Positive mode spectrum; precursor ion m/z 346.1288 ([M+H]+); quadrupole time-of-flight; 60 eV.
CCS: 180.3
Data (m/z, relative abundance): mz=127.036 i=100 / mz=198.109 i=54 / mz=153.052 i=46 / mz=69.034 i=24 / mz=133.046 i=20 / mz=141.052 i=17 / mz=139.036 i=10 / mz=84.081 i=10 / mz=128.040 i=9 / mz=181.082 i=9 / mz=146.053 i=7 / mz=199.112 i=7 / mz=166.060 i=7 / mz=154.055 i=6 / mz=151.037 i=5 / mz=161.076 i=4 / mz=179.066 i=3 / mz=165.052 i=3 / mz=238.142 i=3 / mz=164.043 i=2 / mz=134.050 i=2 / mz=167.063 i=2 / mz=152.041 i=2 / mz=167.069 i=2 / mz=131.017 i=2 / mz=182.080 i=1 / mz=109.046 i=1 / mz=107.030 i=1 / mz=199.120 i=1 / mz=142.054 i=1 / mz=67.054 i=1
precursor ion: C16H22F2NO3S+
formula: C16H21F2NO3S
rdbe: 6
smiles: CC(CS(C)(=O)=O)C(=O)N1CCC(c2ccc(F)c(F)c2)CC1
name: 1-[4-(3,4-difluorophenyl)piperidin-1-yl]-3-methanesulfonyl-2-methylpropan-1-one
